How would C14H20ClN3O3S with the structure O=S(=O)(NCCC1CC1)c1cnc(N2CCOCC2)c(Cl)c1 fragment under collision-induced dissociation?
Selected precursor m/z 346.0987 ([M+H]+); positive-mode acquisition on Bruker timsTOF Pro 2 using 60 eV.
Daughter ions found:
#mass	abundance	annotation
140.0147	100
141.0223	38	C6H6ClN2+
114.0114	32
111.9956	28	C5H3ClN+
105.0454	22	C6H5N2+
86.0607	17	C4H8NO+
157.0173	15
78.0345	13	C5H4N+
128.0143	10
87.0002	9
129.0223	9
99.9955	8
153.0226	8	C7H6ClN2+
93.0454	7
127.9910	7
156.0098	5
CCS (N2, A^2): 183.1
